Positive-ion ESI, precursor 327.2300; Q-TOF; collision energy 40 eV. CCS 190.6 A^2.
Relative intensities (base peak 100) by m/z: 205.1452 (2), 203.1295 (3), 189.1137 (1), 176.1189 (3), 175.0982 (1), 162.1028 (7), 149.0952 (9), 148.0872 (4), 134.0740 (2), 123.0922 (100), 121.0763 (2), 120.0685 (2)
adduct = [M+H]+
formula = C18H26N6
fragments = 162.1028 C9H12N3+, 149.0952 C8H11N3+, 123.0922 C7H11N2+
smiles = Cc1nn(C)c(C)c1CN1CCN(c2ccnc(C3CC3)n2)CC1
